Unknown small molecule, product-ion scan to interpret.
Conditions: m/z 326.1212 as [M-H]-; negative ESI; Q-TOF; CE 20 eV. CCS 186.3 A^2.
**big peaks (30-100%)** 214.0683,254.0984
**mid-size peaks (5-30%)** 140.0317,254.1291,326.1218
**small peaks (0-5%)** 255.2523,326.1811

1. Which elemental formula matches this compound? C16H19F2NO4
2. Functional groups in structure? carboxylic acid; amide; benzene ring; aryl fluoride
3. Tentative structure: O=C(O)CCN(Cc1ccc(F)c(F)c1)C(=O)CC1CCOC1
